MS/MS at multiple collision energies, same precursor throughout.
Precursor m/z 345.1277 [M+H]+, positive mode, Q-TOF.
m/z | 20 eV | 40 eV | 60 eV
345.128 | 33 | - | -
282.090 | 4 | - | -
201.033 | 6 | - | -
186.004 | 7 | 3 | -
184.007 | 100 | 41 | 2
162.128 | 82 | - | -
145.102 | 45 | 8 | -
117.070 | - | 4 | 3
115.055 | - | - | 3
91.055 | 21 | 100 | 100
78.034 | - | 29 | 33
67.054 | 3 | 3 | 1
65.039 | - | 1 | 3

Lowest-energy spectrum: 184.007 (C7H6NO3S+) on top. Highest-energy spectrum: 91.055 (C7H7+) on top.
Q: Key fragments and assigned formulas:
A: 184.007 C7H6NO3S+; 162.128 C11H16N+; 145.102 C11H13+; 91.055 C7H7+; 78.034 C5H4N+
Q: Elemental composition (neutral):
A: C18H20N2O3S
Q: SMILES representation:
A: O=C(CS(=O)(=O)c1ccccn1)NCC1(c2ccccc2)CCC1
